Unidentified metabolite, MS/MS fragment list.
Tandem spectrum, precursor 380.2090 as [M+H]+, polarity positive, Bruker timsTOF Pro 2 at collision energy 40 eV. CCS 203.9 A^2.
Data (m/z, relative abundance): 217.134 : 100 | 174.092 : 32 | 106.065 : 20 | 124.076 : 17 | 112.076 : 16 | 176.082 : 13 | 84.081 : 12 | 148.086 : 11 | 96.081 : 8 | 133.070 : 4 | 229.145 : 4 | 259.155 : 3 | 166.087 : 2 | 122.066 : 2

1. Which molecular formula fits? C21H25N5O2
2. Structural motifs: amide, tertiary amine, benzene ring, piperidine, pyrazole
3. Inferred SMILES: Cc1c(-c2cc(CN3CCCC(C(=O)Nc4ccccc4)C3)on2)cnn1C
